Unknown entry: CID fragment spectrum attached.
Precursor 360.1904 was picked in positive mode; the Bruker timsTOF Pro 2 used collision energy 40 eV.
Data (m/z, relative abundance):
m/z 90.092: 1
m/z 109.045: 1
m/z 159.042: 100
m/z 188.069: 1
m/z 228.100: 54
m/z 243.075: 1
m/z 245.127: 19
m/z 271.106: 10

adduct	[M+H]+
formula	C17H24F3N3O2
groups	alcohol; tertiary amine; urea; benzene ring; pyrrolidine; trifluoromethyl
name	3-[(2R)-1-hydroxybutan-2-yl]-1-(1-{[4-(trifluoromethyl)phenyl]methyl}pyrrolidin-3-yl)urea
smiles	CCC(CO)NC(=O)NC1CCN(Cc2ccc(C(F)(F)F)cc2)C1
